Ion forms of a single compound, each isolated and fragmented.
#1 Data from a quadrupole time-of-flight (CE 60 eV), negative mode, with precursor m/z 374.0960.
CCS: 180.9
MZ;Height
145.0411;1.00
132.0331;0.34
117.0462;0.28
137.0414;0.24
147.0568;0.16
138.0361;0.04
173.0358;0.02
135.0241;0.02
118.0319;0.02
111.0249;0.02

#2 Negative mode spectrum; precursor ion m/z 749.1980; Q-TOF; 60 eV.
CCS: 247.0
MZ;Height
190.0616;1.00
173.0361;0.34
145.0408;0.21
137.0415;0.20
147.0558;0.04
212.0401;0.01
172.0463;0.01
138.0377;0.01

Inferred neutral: 375.1033 from 374.0960 as [M-H]-; 375.1026 from 749.1980 as [2M-H]-
1. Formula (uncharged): C18H15F2N3O4
2. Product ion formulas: from the [M-H]- precursor, 147.0568 C8H7N2O-, 145.0411 C8H5N2O-, 137.0414 C8H6FO-, 132.0331 C7H4N2O-, 117.0462 C7H5N2-
3. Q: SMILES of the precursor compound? c1ccc2c(c1)[nH]c(=O)n2CC(=O)NC(CC(=O)O)c1ccc(F)cc1F
4. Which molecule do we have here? 3-(2,4-difluorophenyl)-3-[2-(2-oxo-2,3-dihydro-1H-1,3-benzodiazol-1-yl)acetamido]propanoic acid
